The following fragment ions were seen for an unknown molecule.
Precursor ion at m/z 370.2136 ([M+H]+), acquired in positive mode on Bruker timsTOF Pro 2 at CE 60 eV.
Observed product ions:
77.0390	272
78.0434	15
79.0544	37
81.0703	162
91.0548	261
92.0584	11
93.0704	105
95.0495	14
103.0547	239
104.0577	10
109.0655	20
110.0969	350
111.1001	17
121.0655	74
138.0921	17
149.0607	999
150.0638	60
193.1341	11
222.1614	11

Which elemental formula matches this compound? C21H27N3O3
Please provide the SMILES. CCc1ccc(O)c(C(=O)N2CC3CCCC3(c3nc(C(C)C)no3)C2)c1
What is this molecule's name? 2-[(3aS,6aS)-3a-[3-(propan-2-yl)-1,2,4-oxadiazol-5-yl]-octahydrocyclopenta[c]pyrrole-2-carbonyl]-4-ethylphenol
